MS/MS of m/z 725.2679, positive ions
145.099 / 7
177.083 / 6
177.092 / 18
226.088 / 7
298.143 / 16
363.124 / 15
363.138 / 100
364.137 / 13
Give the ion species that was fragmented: [2M+H]+. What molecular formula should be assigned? C18H22N2O4S. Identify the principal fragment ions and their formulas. 226.088 C14H12NO2+; 177.092 C11H13O2+. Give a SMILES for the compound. c1cc(C(=O)NCc2ccc(S(N)(=O)=O)cc2)ccc1OCC(C)C. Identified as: 4-(2-methylpropoxy)-N-[(4-sulfamoylphenyl)methyl]benzamide. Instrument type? Bruker timsTOF Pro 2. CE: 20/40/60 eV combined. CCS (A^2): 271.7.
